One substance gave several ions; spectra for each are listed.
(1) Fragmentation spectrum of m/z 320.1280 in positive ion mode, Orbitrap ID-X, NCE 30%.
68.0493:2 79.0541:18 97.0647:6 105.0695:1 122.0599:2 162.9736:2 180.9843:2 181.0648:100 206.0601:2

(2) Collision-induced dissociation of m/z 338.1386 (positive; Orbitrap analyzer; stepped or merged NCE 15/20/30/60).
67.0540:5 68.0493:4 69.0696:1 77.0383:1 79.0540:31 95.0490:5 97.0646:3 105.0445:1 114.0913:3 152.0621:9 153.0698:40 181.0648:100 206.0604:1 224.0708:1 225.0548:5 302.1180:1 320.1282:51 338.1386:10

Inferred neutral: 337.1313 from 320.1280 as [M+H-H2O]+, 337.1313 from 338.1386 as [M+H]+
FORMULA: C20H19NO4
FRAGMENTS: from the [M+H]+ precursor, 320.1282 C20H18NO3+, 181.0648 C13H9O+, 153.0698 C12H9+, 152.0621 C12H8+, 79.0540 C6H7+
SMILES: O=C(O)c1ccccc1-c1ccccc1C(=O)NC1CC2CCC1O2
